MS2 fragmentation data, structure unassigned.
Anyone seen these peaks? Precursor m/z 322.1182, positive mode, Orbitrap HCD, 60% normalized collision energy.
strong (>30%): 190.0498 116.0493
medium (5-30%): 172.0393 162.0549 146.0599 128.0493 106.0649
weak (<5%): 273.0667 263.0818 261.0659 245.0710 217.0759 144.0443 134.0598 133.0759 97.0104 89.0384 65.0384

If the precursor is [M+H]+, then M = 322.1182 - 1.0073 = 321.1109 Da.
The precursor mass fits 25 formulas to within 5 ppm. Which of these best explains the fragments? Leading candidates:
C16H17F2N3S -0.6 ppm, 85%
C18H15N3O3 -1.3 ppm, 98%
C9H17FN7O3P -1.6 ppm, 89%
C11H15N9OS -3.4 ppm, 95%
C15H16FN3O4 -4.9 ppm, 98%
Equal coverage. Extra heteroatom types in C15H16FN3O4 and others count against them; C18H15N3O3 stands (-1.3 ppm, RDBE 13).
Peak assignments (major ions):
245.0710 C16H9N2O+, loss of C2H7NO2
172.0393 C10H6NO2+, loss of C8H10N2O
162.0549 C9H8NO2+, loss of C9H8N2O
146.0599 C9H8NO+, loss of C9H8N2O2
128.0493 C9H6N+, loss of C9H10N2O3
116.0493 C8H6N+, loss of C10H10N2O3
106.0649 C7H8N+, loss of C11H8N2O3
89.0384 C7H5+, loss of C11H11N3O3
Fragment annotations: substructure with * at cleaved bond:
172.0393 *C(=O)c1cc2ccccc2[nH]c1=O
146.0599 *c1cc2ccccc2[nH]c1=O
Structure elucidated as CNC(=O)c1cccc(NC(=O)c2cc3ccccc3[nH]c2=O)c1; its formula is C18H15N3O3.
